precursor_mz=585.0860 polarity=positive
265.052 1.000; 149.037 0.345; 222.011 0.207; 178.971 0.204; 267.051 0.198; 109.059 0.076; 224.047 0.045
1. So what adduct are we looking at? [2M+H]+
2. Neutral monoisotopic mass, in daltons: 292.0397
3. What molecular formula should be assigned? C9H13ClN4O3S
4. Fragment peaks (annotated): 265.052 C8H14ClN4O2S+, 149.037 C4H9N2O2S+
5. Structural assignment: c1nn(C)c(S(=O)(=O)N2CCNC(=O)C2C)c1Cl
6. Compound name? 4-[(4-chloro-1-methyl-1H-pyrazol-5-yl)sulfonyl]-3-methylpiperazin-2-one
7. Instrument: Bruker timsTOF Pro 2
8. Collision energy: 60 eV
9. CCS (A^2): 218.3
